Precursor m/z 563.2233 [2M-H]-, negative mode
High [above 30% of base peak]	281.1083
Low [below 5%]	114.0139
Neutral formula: C12H18N4O2S. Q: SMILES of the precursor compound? C12CC(CO)CC1C(NC(=O)Nc1nnc(C)s1)C2. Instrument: Bruker timsTOF Pro 2. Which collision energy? 20 eV. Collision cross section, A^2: 232.0.
